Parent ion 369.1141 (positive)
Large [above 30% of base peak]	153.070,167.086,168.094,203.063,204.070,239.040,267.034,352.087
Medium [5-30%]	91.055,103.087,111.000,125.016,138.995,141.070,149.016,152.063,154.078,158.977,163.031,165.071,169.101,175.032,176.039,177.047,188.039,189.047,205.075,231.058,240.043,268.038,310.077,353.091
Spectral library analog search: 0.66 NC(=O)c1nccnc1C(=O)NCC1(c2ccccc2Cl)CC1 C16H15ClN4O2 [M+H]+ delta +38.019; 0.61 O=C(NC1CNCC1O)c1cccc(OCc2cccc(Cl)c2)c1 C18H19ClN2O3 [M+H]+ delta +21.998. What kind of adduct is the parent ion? [M+H]+. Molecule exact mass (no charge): 368.1058. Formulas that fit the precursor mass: C13H18F6O5 (+2.7 ppm), C18H22Cl2N2O2 (+2.7 ppm), C18H21FO5S (-6.9 ppm); 134 CHNOPSFCl formulas within 10 ppm. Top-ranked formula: C18H22Cl2N2O2. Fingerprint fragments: 125.016 = chlorobenzyl. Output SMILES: ClC(=CC1C(C(=O)NC(C)CC(N)=O)C1(C)C)c1ccc(Cl)cc1. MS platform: Bruker timsTOF Pro 2. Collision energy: 20/40/60 eV combined. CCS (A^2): 195.6.
